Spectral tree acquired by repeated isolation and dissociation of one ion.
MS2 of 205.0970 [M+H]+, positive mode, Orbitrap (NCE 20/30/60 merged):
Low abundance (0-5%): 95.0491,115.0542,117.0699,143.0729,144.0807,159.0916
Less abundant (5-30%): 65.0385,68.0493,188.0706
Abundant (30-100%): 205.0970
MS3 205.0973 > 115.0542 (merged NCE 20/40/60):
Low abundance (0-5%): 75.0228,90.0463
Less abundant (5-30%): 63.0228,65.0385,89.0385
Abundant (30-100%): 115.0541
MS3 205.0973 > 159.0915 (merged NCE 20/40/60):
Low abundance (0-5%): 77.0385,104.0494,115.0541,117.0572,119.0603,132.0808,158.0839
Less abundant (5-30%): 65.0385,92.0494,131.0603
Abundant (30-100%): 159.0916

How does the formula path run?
C11H13N2O2+ -(CH2O2)-> C10H11N2+
Elemental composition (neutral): C11H12N2O2
Assigned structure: O=C(O)c1ccc(NC2=NCCC2)cc1
